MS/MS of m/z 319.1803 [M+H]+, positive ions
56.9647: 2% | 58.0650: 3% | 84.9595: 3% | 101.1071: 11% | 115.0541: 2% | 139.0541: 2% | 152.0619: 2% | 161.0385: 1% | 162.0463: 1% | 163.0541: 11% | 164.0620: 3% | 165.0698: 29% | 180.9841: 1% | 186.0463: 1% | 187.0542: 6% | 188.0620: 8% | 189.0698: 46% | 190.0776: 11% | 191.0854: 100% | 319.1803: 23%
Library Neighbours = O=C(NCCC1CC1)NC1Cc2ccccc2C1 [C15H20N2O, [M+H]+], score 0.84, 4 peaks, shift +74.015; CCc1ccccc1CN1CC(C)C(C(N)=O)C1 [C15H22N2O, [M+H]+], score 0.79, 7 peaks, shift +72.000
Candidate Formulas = C21H22N2O (-0.6 ppm), C8H21F3N8O2 (-2.9 ppm), C9H25F2N6O2P (-4.5 ppm); 12 CHNOPSFCl formulas within 5 ppm
Formula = C21H22N2O
Groups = amide, tertiary amine, benzene ring, piperazine
Smiles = CN1CCN(C(=O)C2c3ccccc3C=Cc3ccccc32)CC1
Instrument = Orbitrap ID-X, MSn scans merged into one pseudo-MS2
Collision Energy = merged NCE 20/30/40/60
